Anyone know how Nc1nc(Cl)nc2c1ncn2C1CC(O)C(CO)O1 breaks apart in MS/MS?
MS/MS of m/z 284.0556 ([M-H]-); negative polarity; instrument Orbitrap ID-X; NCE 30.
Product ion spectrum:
S (above 30% of base peak): 132.0311	168.0077	248.0777	284.0544 | M (5-30%): 131.0233	194.0226
